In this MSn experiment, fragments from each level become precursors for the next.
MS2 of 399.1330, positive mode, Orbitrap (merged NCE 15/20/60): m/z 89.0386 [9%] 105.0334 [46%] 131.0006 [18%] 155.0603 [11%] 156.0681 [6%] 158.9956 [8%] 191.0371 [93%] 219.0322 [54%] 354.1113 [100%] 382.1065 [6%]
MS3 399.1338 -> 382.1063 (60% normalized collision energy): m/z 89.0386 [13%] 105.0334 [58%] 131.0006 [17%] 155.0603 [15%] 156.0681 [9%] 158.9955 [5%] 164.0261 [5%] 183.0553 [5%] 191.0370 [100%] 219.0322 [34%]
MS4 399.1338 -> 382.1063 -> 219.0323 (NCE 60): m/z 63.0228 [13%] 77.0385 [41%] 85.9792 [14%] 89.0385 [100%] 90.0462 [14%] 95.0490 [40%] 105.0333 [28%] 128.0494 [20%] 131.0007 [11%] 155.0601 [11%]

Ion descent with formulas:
C19H20ClN6O2+ -(H3N)-> C19H17ClN5O2+ -(C8H9N3O)-> C11H8ClN2O+
Q: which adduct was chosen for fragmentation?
[M+H]+
Which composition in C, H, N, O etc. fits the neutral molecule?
C19H19ClN6O2
Best-matching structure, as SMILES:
Cn1ncc2c1CCN(C(=O)c1ccc(Cn3cc(Cl)cn3)cc1)C2C(N)=O
